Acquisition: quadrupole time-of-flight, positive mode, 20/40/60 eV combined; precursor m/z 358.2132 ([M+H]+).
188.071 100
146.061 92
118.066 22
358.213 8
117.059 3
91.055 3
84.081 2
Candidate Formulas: C20H27N3O3 (+1.9 ppm), C18H29F2N3S (+2.5 ppm), C15H33FNO5P (-5.9 ppm), C14H32ClN3O5 (+8.0 ppm); 41 CHNOPSFCl formulas within 10 ppm
Formula: C20H27N3O3
Diagnostic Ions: 91.055 = benzyl/tropylium; 84.081 = tetrahydropyridinium (piperidine type)
Groups: amide, benzene ring, piperidine
Smiles: CC(=O)N1CCc2cc(C(=O)N3CCCC(NC(=O)C(C)C)C3)ccc21
